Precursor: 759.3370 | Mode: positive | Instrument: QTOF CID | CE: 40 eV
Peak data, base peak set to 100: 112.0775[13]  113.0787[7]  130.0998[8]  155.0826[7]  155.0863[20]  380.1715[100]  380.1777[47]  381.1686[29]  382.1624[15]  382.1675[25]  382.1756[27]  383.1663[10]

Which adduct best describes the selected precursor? [2M+H]+
Neutral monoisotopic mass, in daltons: 379.1663
Chemical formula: C19H26ClN3O3
Assigned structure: NC(=O)C1CCN(C(=O)NCC2(c3cccc(Cl)c3)CCOCC2)CC1
